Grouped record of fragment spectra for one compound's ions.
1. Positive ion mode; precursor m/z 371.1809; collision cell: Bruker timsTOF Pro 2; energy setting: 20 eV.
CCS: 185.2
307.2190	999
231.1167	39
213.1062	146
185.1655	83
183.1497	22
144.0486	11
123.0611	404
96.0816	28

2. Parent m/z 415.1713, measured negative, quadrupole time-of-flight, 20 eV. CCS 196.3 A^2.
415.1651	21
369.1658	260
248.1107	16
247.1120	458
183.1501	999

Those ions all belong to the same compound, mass 370.1736 from 371.1809 as [M+H]+; 370.1731 from 415.1713 as [M+HCOO]-.
FORMULA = C18H27FN2O3S
FRAGMENTS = from the [M+HCOO]- precursor, 369.1658 C18H26FN2O3S-; 247.1120 C10H19N2O3S-; 183.1501 C10H19N2O-
SMILES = c1cc(C)cc(F)c1CS(=O)(=O)N1CCCC(CNC(=O)C(C)C)C1
